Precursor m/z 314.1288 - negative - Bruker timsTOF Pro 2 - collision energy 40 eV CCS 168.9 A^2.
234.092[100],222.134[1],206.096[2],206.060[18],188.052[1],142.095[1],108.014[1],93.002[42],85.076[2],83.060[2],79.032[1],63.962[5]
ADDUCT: [M-H]-
FORMULA: C12H21N5O3S
FRAGMENTS: 234.092 C8H16N3O3S-, 206.060 C6H12N3O3S-, 93.002 C2H5O2S-, 63.962 O2S-
GROUPS: amide, tertiary amine, sulfonamide, piperazine, pyrazole
SMILES: CCS(=O)(=O)NCC(=O)N1CCN(Cc2cn[nH]c2)CC1
NAME: N-(2-oxo-2-{4-[(1H-pyrazol-4-yl)methyl]piperazin-1-yl}ethyl)ethane-1-sulfonamide
